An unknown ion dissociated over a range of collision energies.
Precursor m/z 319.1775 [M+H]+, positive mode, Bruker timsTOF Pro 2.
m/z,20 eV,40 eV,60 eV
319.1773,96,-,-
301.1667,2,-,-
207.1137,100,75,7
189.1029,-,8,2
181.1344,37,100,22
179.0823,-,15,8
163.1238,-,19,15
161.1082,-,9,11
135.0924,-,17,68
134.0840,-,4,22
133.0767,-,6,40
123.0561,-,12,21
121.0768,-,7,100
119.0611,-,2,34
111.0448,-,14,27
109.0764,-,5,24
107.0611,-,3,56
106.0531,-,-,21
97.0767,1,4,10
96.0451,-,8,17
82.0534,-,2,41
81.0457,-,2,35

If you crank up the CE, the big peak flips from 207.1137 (C11H15N2O2+) to 121.0768 (C7H9N2+).
{"formula": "C16H22N4O3", "smiles": "CCn1ccnc1C1OCCCC1C(=O)NCc1ncoc1C"}
